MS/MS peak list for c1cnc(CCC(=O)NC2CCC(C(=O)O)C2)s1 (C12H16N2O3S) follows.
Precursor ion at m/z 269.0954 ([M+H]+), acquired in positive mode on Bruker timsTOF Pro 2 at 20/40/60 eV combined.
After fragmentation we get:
(98.006 185) <C4H4NS+>
(112.022 393) <C5H6NS+>
(139.033 42) <C6H7N2S+>
(140.017 1000) <C6H6NOS+>
(269.096 163) <C12H17N2O3S+>
CCS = 160.7
